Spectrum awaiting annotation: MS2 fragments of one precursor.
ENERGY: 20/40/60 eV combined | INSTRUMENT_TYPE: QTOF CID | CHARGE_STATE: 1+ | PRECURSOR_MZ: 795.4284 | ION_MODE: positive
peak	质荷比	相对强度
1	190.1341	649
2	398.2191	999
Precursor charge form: [2M+H]+. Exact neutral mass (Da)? 397.2114. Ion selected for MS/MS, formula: C42H55N10O6+. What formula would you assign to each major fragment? 398.2191 C21H28N5O3+, 190.1341 C11H16N3+. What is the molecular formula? C21H27N5O3. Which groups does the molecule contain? amide; methoxy; tertiary amine; benzene ring; pyridine; piperazine. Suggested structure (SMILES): COc1cccc(C(=O)NCC(=O)NCc2ccc(N3CCN(C)CC3)nc2)c1.
